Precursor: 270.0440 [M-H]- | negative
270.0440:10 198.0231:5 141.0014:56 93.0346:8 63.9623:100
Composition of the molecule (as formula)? C11H13NO5S. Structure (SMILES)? O=C(O)C1CC(O)CN1S(=O)(=O)c1ccccc1. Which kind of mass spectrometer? Orbitrap ID-X, MSn scans merged into one pseudo-MS2. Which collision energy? merged NCE 20/30/40/60.
